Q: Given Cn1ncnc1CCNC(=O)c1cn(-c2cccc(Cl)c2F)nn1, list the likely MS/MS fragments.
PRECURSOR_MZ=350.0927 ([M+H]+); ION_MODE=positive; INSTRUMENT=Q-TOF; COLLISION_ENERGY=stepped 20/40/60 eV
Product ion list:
82.0402 3 C3H4N3+
97.0636 2
98.0719 3 C4H8N3+
110.0717 100 C5H8N3+
135.0481 2
137.0829 17
145.0091 9
156.0019 2
168.0017 6
186.0111 3
195.9976 6
213.0234 28
225.0235 35
322.0883 22
350.0926 27 C14H14ClFN7O+
CCS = 183.6
